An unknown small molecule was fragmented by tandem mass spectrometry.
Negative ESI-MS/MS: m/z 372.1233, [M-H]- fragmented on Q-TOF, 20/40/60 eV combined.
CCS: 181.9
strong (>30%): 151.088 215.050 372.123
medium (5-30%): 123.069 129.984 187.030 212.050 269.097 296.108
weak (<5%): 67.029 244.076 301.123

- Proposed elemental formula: C15H23N3O6S
- Name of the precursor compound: 2-(methoxymethyl)-1-{[1-(oxan-4-yl)-1H-pyrazol-4-yl]sulfonyl}pyrrolidine-2-carboxylic acid
- SMILES: COCC1(C(=O)O)CCCN1S(=O)(=O)c1cnn(C2CCOCC2)c1
